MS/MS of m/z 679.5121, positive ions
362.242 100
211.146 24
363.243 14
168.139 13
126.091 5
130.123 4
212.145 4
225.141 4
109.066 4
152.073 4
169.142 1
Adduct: [2M+H]+
Neutral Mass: 339.2522
Formula: C18H33N3O3
Groups: amide, urea, morpholine
Smiles: C1(C(=O)NC(C)C)CCCC(NC(=O)N2CCOC(CCC)C2)C1
Name: N-{3-[(propan-2-yl)carbamoyl]cyclohexyl}-2-propylmorpholine-4-carboxamide
Instrument: Bruker timsTOF Pro 2
Collision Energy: 60 eV
Ccs: 272.6
